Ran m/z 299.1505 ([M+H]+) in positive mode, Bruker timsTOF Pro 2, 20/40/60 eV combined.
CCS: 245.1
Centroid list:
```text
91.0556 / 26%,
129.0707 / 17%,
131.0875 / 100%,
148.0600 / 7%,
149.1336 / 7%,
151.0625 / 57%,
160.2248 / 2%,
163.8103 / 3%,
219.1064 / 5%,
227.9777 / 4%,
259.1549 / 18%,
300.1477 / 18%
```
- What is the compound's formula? C16H18N4O2
- Inferred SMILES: Cc1noc2ncnc(NC(CCCO)c3ccccc3)c12
